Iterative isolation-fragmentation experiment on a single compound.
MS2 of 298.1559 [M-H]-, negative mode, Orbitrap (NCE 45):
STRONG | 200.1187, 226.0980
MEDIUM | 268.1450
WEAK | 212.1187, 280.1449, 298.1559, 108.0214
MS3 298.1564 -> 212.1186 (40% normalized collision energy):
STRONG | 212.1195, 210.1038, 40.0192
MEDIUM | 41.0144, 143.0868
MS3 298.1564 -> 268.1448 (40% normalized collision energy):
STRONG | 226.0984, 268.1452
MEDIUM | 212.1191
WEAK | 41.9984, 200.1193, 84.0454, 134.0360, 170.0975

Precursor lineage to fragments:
C17H20N3O2- -(C4H6O2)-> C13H14N3-
C17H20N3O2- -(CH2O)-> C16H18N3O-
Which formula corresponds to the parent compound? C17H21N3O2. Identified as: N-[3-(2,4,5-trimethylphenyl)-1H-pyrazol-5-yl]oxolane-3-carboxamide. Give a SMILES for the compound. Cc1cc(C)c(-c2cc(NC(=O)C3CCOC3)n[nH]2)cc1C.
